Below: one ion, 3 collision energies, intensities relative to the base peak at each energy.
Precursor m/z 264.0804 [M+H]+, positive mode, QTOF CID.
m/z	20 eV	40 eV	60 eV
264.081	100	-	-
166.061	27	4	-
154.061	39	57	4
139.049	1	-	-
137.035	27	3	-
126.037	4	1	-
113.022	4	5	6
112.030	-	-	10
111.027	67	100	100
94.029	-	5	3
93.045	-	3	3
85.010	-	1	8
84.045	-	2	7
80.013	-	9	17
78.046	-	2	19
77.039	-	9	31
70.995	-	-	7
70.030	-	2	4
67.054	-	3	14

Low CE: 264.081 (C12H14N3O2S+) most intense. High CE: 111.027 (C6H7S+) most intense.
fragments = 166.061 C7H8N3O2+; 154.061 C6H8N3O2+; 137.035 C6H5N2O2+; 111.027 C6H7S+; 80.013 C4H2NO+
formula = C12H13N3O2S
smiles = Cc1ccsc1CNC(=O)c1ccc(=O)n(C)n1
name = 1-methyl-N-[(3-methylthiophen-2-yl)methyl]-6-oxo-1,6-dihydropyridazine-3-carboxamide
